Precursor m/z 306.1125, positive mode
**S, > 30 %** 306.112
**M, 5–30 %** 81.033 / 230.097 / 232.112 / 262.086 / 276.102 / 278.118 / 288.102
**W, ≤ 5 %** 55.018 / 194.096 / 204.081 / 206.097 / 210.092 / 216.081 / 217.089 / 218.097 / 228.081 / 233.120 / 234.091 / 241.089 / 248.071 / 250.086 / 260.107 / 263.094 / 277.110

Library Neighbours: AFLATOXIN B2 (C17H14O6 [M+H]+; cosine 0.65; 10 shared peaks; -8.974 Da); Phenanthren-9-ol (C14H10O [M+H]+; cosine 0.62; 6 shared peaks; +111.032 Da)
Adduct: [M+H]+
Formula: C19H15NO3
Rdbe: 13
Smiles: O=C(O)c1c2c(nc3ccccc13)C(=Cc1ccco1)CCC2
Instrument: Orbitrap ID-X, MSn scans merged into one pseudo-MS2
Collision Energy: NCE 20/40/45/60 merged
